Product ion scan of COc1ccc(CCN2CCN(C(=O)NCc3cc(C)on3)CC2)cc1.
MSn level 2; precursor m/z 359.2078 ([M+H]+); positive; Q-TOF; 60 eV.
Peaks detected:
135.0810  1.00 [C9H11O+]; 105.0705  0.79 [C8H9+]; 103.0549  0.32 [C8H7+]; 79.0555  0.25 [C6H7+]; 120.0577  0.21; 77.0396  0.17 [C6H5+]; 91.0551  0.07 [C7H7+]; 119.0494  0.02 [C8H7O+]
